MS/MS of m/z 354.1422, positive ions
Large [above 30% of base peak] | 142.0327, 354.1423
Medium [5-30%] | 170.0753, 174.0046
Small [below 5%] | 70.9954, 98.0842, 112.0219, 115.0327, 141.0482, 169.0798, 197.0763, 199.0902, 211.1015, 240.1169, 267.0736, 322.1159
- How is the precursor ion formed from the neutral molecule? [M+H]+
- Monoisotopic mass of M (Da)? 353.1344
- Formula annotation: C15H23N5OS2
- Compound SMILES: s1cc(CN2CCCN(c3nc(CC)ns3)CC2)nc1COC
- MS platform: Bruker timsTOF Pro 2
- Collision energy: stepped 20/40/60 eV
- CCS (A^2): 175.8
